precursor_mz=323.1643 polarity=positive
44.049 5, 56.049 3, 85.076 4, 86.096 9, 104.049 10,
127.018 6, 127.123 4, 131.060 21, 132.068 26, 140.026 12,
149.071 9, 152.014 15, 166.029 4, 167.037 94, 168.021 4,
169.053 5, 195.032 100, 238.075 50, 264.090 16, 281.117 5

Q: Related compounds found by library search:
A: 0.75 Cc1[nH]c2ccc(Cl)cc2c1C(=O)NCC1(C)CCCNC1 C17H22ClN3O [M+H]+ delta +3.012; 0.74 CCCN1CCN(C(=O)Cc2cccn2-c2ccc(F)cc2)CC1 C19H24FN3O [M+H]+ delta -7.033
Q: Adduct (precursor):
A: [M+H]+
Q: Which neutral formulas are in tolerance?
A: C8H21F3N6O4 (-1.9 ppm), C13H26N2O5S (+2.4 ppm), C16H23ClN4O (+3.1 ppm); 18 CHNOPSFCl formulas within 5 ppm
Q: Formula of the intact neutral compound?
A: C16H23ClN4O
Q: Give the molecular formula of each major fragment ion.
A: 281.117 C13H18ClN4O+, 264.090 C13H15ClN3O+, 238.075 C11H13ClN3O+, 195.032 C9H8ClN2O+, 167.037 C8H8ClN2+, 132.068 C8H8N2+, 131.060 C8H7N2+, 86.096 C5H12N+
Q: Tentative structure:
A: CC(C)N1CCN(C(=O)c2cc(NC3CC3)ncc2Cl)CC1
Q: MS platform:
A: Orbitrap ID-X
Q: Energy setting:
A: NCE 45
